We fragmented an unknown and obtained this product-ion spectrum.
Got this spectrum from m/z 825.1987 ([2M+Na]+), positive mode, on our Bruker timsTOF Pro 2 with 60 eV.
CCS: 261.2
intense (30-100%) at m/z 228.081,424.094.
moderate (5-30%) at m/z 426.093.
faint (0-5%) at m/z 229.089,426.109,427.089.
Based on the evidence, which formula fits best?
C17H21F2N3O2S2
Give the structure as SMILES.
Cc1sc2ncnc(SCCC(=O)N3CCC(F)(F)C(CO)C3)c2c1C
